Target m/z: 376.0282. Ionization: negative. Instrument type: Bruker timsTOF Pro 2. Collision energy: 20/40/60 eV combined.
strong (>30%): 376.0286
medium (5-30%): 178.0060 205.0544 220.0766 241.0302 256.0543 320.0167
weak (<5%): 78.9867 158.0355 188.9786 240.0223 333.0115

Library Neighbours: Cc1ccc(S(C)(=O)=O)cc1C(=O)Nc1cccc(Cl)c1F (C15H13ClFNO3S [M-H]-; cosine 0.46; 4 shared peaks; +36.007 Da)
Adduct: [M-H]-
Formula: C15H12ClN5O3S
Smiles: CS(=O)(=O)c1ccc(Cl)c(C(=O)Nc2cccc(-c3nnn[nH]3)c2)c1
Name: 2-chloro-5-methanesulfonyl-N-[3-(1H-1,2,3,4-tetrazol-5-yl)phenyl]benzamide
